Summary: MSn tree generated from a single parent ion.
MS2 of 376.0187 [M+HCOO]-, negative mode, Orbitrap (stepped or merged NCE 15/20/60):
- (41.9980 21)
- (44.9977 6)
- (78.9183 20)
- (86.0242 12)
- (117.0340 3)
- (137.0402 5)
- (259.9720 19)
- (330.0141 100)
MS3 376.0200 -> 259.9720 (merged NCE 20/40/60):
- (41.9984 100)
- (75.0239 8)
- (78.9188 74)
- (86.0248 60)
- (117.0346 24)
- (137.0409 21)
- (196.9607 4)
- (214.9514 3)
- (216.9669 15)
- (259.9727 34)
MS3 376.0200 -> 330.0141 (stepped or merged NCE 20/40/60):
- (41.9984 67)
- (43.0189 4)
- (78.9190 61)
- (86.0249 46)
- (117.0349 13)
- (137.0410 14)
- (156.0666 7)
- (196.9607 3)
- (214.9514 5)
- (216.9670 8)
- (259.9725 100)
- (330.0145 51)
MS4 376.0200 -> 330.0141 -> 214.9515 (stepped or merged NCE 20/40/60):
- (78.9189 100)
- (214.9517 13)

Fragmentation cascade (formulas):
C14H16BrFNO5- -(C2H9FO4)-> C12H7BrNO-
C14H16BrFNO5- -(CH2O2)-> C13H14BrFNO3- -(C5H9NO2)-> C8H5BrFO-
Write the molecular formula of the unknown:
C13H15BrFNO3
Suggested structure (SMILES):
CC(O)(C(=O)NC1CC(O)C1)c1ccc(F)c(Br)c1
